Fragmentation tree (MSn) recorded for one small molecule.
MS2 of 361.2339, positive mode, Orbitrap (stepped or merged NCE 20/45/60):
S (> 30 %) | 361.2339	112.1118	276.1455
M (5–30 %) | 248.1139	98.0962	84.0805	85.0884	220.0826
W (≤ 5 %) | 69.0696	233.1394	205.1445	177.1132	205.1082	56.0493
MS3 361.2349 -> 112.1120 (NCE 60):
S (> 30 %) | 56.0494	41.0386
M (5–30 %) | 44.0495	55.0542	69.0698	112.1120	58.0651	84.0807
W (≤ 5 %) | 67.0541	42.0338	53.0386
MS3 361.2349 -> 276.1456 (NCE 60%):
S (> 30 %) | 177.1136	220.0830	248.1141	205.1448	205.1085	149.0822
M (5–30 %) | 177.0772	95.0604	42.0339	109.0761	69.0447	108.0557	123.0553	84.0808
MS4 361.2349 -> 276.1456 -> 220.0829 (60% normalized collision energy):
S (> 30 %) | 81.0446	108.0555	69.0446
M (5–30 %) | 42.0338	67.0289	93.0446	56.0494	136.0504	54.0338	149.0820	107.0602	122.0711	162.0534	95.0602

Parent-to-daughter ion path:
C18H29N6O2+ -(C11H15N5O2)-> C7H14N+
C18H29N6O2+ -(C5H11N)-> C13H18N5O2+ -(C4H8)-> C9H10N5O2+
Which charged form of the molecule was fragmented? [M+H]+
What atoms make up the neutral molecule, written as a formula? C18H28N6O2
Any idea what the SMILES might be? Cn1c(=O)[nH]c(=O)c2c1nc(N1CCCCC1)n2CCN1CCCCC1
